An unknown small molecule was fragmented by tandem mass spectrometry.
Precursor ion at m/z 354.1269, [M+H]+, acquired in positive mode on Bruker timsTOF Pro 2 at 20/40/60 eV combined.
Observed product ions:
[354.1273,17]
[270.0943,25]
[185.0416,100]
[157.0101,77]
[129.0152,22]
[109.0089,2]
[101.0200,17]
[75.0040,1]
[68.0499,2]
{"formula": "C16H17F2N3O4", "smiles": "CCOc1ccc(F)c(C(=O)N2CC(O)CC2c2nc(C)no2)c1F"}
